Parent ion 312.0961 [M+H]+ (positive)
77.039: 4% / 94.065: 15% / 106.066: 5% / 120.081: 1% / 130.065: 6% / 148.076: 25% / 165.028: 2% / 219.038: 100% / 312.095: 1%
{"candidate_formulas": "C11H22ClN3OS2 (-1.5 ppm), C14H12F3N3O2 (+2.1 ppm), C11H16ClF6N (+4.1 ppm), C7H9F4N9O (+7.1 ppm), C20H10FN3 (+9.5 ppm); 53 CHNOPSFCl formulas within 10 ppm", "formula": "C14H12F3N3O2", "groups": "amide, benzene ring, trifluoromethyl", "name": "3-[6-oxo-3-(trifluoromethyl)-1,6-dihydropyridazin-1-yl]-N-phenylpropanamide", "smiles": "O=C(CCn1nc(C(F)(F)F)ccc1=O)Nc1ccccc1", "instrument": "Bruker timsTOF Pro 2", "collision_energy": "stepped 20/40/60 eV", "ccs": "167.3"}
